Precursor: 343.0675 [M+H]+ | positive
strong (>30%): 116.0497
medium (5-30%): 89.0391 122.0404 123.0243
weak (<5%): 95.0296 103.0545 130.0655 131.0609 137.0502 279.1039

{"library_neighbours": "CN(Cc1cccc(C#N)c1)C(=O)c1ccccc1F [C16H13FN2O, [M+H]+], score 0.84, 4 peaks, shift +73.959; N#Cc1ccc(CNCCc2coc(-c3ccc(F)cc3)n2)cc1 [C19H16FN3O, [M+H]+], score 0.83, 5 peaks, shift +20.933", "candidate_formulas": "C18H9F3N2O2 (-4.1 ppm), C16H11FN4O2S (+4.5 ppm), C9H14F4O9 (+8.3 ppm); 121 CHNOPSFCl formulas within 10 ppm", "formula": "C16H11FN4O2S", "fragments": "116.0497 C8H6N+, 89.0391 C7H5+", "smiles": "N#Cc1ccccc1CS(=O)(=O)c1nnc(-c2ccccc2F)[nH]1", "name": "2-({[5-(2-fluorophenyl)-4H-1,2,4-triazol-3-yl]sulfonyl}methyl)benzonitrile", "instrument": "Bruker timsTOF Pro 2", "collision_energy": "40 eV", "ccs": "172.8"}
